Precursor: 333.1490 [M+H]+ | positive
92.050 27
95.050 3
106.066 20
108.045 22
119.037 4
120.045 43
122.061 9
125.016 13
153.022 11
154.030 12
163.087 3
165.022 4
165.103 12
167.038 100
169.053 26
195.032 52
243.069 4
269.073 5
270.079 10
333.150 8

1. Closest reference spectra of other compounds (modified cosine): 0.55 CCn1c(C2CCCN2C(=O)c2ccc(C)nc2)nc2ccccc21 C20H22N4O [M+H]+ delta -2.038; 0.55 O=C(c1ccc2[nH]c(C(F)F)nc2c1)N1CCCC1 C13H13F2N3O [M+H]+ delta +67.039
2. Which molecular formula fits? C17H21ClN4O
3. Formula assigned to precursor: C17H22ClN4O+
4. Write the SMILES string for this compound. CN(C)Cc1ccc(C(=O)Nc2cccc(Cl)c2N(C)C)cn1
5. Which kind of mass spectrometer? Bruker timsTOF Pro 2
6. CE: 40 eV
